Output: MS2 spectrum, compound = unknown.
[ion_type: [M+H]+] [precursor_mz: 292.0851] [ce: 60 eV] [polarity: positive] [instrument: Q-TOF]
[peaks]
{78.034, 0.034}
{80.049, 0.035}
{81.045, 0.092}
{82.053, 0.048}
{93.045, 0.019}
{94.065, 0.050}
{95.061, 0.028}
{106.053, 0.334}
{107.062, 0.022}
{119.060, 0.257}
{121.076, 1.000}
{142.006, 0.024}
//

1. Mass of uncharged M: 291.0775
2. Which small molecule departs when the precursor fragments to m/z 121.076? C7H6ClNO2
3. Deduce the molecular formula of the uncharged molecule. C14H14ClN3O2
4. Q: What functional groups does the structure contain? amide, phenol, benzene ring, imidazole, aryl chloride
5. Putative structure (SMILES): O=C(Nc1ccc(O)c(Cl)c1)C1CCn2ccnc2C1
